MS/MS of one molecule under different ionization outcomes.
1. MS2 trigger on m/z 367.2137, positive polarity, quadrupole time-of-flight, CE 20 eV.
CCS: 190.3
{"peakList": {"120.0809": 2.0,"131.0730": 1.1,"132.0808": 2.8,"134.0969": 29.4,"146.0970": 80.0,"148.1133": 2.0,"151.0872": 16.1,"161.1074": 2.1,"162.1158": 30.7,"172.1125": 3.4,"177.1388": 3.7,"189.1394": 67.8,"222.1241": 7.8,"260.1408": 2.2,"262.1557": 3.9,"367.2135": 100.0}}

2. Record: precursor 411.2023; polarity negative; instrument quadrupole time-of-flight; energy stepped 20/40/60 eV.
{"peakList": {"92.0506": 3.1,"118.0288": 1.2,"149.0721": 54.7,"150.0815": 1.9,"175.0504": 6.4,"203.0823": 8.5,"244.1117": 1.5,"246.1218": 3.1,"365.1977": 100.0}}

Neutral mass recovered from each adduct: 366.2064 from 367.2137 as [M+H]+, 366.2041 from 411.2023 as [M+HCOO]-.
Give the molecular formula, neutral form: C21H26N4O2. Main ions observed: from the [M+HCOO]- precursor, 365.1977 C21H25N4O2-, 203.0823 C11H11N2O2-, 175.0504 C9H7N2O2-, 149.0721 C8H9N2O-, 92.0506 C6H6N-. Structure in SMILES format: CNC(=O)c1cccc(NC(=O)C(C)N2CCN(C)c3ccccc3C2)c1.
